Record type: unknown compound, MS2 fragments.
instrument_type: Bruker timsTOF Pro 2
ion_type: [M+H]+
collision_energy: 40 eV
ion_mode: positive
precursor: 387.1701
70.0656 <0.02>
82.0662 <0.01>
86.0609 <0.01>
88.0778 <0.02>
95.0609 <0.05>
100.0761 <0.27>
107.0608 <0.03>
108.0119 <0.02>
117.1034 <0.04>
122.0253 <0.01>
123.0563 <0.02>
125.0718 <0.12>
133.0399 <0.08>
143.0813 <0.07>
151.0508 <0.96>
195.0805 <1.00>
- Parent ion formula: C16H27N4O5S+
- What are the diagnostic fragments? 100.0761 = methylene-morpholinium
- Best-fit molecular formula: C16H26N4O5S
- Sum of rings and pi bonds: 6
- Canonical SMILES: Cc1cnc(OC(C)C)c(NC(=O)N2CCOCC2CNS(C)(=O)=O)c1
